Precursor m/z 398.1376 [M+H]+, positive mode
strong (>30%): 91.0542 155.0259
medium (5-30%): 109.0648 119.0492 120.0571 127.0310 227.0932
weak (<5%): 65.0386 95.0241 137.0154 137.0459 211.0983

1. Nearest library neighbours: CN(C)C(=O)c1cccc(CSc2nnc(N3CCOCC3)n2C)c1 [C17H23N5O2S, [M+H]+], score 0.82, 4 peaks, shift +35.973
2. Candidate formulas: C15H25FNO8P (+0.4 ppm), C20H20ClN5O2 (-0.6 ppm), C12H26F2NO9P (-2.5 ppm), C13H25ClFN7S2 (+4.5 ppm); 66 CHNOPSFCl formulas within 5 ppm
3. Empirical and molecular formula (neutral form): C20H20ClN5O2
4. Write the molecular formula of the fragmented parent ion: C20H21ClN5O2+
5. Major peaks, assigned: 227.0932 C12H11N4O+; 155.0259 C8H8ClO+; 127.0310 C7H8Cl+; 119.0492 C8H7O+; 91.0542 C7H7+
6. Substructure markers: 91.0542 = benzyl/tropylium
7. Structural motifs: amide, phenol, benzene ring, pyrimidine, aryl chloride
8. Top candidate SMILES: NC(=O)c1cnc(NCCc2ccc(O)c(Cl)c2)nc1NCc1ccccc1
9. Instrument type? Orbitrap ID-X
10. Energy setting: NCE 60
